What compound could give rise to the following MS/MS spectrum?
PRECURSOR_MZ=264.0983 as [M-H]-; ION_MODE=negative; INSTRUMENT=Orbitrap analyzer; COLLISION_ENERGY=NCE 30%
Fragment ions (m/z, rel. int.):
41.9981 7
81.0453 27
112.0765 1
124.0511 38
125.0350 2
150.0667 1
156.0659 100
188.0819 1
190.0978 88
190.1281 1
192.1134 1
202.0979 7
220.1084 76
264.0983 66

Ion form [M-H]-; neutral M computed as 264.0983 + 1.0073 = 265.1056.
5 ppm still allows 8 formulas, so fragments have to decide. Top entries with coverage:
C7H16ClN7O2 +0.7 ppm, 21%
C10H17F2N3OS -1.7 ppm, 50%
C12H15N3O4 -2.6 ppm, 100%
Result: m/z 220.1084 explained (C11H14N3O2-, C12H15N3O4); not explained (C10H17F2N3OS).
Fragment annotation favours C12H15N3O4, with a -2.6 ppm error and RDBE of 7.
Major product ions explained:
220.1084 C11H14N3O2-, loss of carbon dioxide (CO2)
202.0979 C11H12N3O-, loss of CH2O3
190.0978 C10H12N3O-, loss of C2H2O3
156.0659 C7H10NO3-, loss of C5H4N2O
124.0511 C5H6N3O-, loss of C7H8O3
81.0453 C4H5N2-, loss of C8H9NO4
41.9981 CNO-, loss of C11H14N2O3; cyanate
Substructure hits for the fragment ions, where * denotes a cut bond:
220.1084 *C12COCC1CN(C(=O)c1c[nH]c(C)n1)C2
156.0659 *N1CC2COCC2(C(=O)O)C1
124.0511 *N(*)C(=O)c1c[nH]c(C)n1
81.0453 *c1c[nH]c(C)n1
Solution: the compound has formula C12H15N3O4 and SMILES Cc1nc(C(=O)N2CC3COCC3(C(=O)O)C2)c[nH]1.
Chiral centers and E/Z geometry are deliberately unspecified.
